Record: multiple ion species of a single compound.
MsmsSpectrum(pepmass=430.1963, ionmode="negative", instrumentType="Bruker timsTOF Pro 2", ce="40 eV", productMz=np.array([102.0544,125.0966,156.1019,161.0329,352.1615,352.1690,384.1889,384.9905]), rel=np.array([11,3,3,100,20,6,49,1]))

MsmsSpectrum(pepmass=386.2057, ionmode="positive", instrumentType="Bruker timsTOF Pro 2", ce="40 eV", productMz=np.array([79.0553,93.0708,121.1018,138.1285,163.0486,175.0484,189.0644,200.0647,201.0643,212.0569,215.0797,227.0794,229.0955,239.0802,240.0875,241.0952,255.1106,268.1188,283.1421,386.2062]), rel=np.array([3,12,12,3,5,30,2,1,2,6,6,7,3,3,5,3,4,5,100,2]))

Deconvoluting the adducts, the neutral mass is 385.1981 from 430.1963 as [M+HCOO]-; 385.1984 from 386.2057 as [M+H]+.
Formula: C19H26F3N3O2
Fragments: from the [M+HCOO]- precursor, 384.1889 C19H25F3N3O2-; 352.1615 C18H21F3N3O-; 161.0329 C6H4F3N2-; 156.1019 C8H14NO2-; 102.0544 C4H8NO2-
Smiles: C1(C)(C)C(NC(=O)CCOC)C2CCCN(c3ccc(C(F)(F)F)cn3)C21
